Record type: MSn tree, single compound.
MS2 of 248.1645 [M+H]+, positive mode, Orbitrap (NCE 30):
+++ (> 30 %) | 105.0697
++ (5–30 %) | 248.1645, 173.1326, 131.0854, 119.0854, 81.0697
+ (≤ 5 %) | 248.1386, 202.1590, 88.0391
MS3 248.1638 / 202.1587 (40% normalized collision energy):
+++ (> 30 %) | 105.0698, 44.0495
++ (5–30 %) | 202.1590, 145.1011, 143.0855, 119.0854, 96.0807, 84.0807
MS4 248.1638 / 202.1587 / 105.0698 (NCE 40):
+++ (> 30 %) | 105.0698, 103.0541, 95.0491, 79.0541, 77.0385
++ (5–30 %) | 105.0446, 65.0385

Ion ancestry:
C15H22NO2+, minus CH2O2 gives C14H20N+, minus C6H11N gives C8H9+
Formula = C15H21NO2
Smiles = c1cc(C)ccc1C1C(C)CCCN1CC(=O)O
